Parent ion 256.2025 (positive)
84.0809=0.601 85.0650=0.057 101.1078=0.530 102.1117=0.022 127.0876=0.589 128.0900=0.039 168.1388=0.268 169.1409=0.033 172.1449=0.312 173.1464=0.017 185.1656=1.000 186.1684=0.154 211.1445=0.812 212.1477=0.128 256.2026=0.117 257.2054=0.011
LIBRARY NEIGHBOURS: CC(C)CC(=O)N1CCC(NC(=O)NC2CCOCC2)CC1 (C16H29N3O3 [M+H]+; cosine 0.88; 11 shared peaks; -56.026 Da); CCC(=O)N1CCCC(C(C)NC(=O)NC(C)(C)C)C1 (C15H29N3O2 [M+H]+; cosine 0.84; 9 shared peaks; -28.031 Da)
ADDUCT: [M+H]+
NEUTRAL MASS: 255.1947
FORMULA: C13H25N3O2
FRAGMENTS: 211.1445 C11H19N2O2+, 185.1656 C10H21N2O+, 84.0809 C5H10N+
DIAGNOSTIC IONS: 84.0809 = tetrahydropyridinium (piperidine type)
SMILES: CCNC(=O)NC1CCN(C(=O)CC(C)C)CC1
INSTRUMENT: Bruker timsTOF Pro 2
COLLISION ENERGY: 20 eV
CCS: 161.4
